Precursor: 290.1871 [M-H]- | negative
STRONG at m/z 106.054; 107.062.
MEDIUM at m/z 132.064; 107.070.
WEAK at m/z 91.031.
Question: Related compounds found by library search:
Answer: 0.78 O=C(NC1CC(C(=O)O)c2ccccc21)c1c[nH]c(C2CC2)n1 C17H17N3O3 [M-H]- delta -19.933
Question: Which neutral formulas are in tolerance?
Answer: C16H25N3O2 (-1.0 ppm), C13H26FN3O3 (-5.0 ppm), C12H21N9 (+8.2 ppm); 9 CHNOPSFCl formulas within 10 ppm
Question: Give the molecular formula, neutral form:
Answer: C16H25N3O2
Question: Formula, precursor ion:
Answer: C16H24N3O2-
Question: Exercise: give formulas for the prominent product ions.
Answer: 107.062 C6H7N2-, 106.054 C6H6N2-
Question: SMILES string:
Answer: CC(C)N1CCC(Nc2cccc(NC(=O)CO)c2)CC1
Question: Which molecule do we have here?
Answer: 2-hydroxy-N-(3-{[1-(propan-2-yl)piperidin-4-yl]amino}phenyl)acetamide
Question: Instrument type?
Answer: Bruker timsTOF Pro 2
Question: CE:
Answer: 60 eV
Question: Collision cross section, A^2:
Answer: 183.3
